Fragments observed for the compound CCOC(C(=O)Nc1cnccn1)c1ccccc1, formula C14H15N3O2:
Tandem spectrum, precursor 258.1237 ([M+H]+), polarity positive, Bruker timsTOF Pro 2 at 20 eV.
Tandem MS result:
(107.0498, 5)
(135.0810, 10)
(184.0875, 100)
(212.0824, 13)
(258.1241, 13)
